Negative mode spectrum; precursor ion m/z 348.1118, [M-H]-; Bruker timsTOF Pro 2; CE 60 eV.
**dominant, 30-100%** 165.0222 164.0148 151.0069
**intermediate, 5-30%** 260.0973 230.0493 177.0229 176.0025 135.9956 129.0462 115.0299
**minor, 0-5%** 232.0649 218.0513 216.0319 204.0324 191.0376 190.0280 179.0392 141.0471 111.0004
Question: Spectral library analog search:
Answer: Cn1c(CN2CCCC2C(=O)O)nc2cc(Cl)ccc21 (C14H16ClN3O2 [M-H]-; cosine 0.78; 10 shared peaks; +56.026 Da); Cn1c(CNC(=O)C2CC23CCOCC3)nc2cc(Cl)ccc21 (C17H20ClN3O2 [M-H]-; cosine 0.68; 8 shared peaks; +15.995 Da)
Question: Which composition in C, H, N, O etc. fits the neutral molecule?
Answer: C17H20ClN3O3
Question: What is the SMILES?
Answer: O=C(O)C1C2CCC2CN1Cc1nc2cc(Cl)ccc2n1CCO
